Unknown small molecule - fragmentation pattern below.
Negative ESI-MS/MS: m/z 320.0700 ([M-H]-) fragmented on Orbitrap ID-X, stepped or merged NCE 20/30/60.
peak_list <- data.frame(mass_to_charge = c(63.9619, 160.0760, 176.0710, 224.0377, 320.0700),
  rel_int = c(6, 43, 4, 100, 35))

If [M-H]- is correct, the neutral compound is 320.0700 + 1.0073 = 321.0773 Da.
33 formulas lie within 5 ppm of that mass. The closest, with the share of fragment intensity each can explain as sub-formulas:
C12H17F2N3OS2 -2.6 ppm, 94%
C14H15N3O4S -3.3 ppm, 100%
C14H12FN3O5 +3.7 ppm, 96%
C12H9F2N7O2 -4.1 ppm, 96%
Peak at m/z 63.9619: consistent with O2S- from C14H15N3O4S, impossible for C14H12FN3O5.
Fragment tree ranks C14H15N3O4S first (-3.3 ppm, RDBE 9).
Given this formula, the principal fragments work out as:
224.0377 C10H10NO3S-, loss of C4H4N2O
160.0760 C10H10NO-, loss of C4H4N2O3S
63.9619 O2S-, loss of C14H14N3O2
Structural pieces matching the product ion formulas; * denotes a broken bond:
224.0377 *S(=O)(=O)c1ccc(N2CCCC2=O)cc1
160.0760 *c1ccc(N2CCCC2=O)cc1
The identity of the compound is Cc1cc(NS(=O)(=O)c2ccc(N3CCCC3=O)cc2)no1, formula C14H15N3O4S.
